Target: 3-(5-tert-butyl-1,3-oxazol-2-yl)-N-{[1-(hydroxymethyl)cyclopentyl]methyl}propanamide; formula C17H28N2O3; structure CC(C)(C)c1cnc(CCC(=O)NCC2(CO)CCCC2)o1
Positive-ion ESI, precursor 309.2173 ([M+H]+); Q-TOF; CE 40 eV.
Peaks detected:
77.040 = 0.04 [C6H5+]
79.055 = 0.19 [C6H7+]
81.071 = 0.74 [C6H9+]
95.086 = 0.25 [C7H11+]
96.084 = 0.06
98.097 = 0.32 [C6H12N+]
100.040 = 0.42 [C4H6NO2+]
112.040 = 0.04 [C5H6NO2+]
134.097 = 0.27 [C9H12N+]
138.092 = 0.05 [C8H12NO+]
152.108 = 0.10 [C9H14NO+]
162.092 = 0.27 [C10H12NO+]
179.119 = 0.32 [C10H15N2O+]
180.103 = 1.00 [C10H14NO2+]
291.208 = 0.06 [C17H27N2O2+]
CCS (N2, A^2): 184.3
